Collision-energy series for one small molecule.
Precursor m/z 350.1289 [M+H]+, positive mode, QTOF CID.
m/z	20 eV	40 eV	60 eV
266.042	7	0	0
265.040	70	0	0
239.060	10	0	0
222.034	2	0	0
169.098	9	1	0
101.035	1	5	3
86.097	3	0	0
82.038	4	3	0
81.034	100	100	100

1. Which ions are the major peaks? 265.040 C10H9N4O3S+; 239.060 C9H11N4O2S+; 81.034 C5H5O+
2. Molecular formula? C15H19N5O3S
3. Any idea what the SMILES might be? O=C(CSc1nncn1Cc1ccco1)NC(=O)NC1CCCC1
